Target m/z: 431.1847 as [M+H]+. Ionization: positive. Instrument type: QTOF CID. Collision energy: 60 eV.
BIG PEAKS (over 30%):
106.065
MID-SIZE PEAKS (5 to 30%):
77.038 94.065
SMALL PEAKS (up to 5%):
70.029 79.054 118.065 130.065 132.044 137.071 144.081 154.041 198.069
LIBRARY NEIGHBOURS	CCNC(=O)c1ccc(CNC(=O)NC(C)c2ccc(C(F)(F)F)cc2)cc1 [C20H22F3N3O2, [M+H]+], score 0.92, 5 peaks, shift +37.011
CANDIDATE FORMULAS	C22H27ClN4O3 (+0.6 ppm), C12H27FN8O6S (+3.7 ppm), C16H27FN8OS2 (+9.5 ppm); 173 CHNOPSFCl formulas within 10 ppm
FORMULA	C22H27ClN4O3
FRAGMENTS	106.065 C7H8N+; 94.065 C6H8N+; 79.054 C6H7+; 77.038 C6H5+
DIAGNOSTIC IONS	77.038 = phenyl
GROUPS	urea, benzene ring, morpholine, aryl chloride
SMILES	CC(C)NC(=O)Nc1ccc(CNC(=O)N2CCOC(c3ccccc3Cl)C2)cc1
